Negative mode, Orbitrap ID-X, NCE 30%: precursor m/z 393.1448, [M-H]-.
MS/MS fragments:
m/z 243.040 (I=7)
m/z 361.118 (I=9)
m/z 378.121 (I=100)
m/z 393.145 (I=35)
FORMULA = C22H22N2O5
FRAGMENTS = 378.121 C21H18N2O5-; 361.118 C21H17N2O4-; 243.040 C12H7N2O4-
NAME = N-{4-methoxy-3-[(3-propoxybenzoyl)amino]phenyl}-2-furamide
SMILES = CCCOc1cccc(C(=O)Nc2cc(NC(=O)c3ccco3)ccc2OC)c1
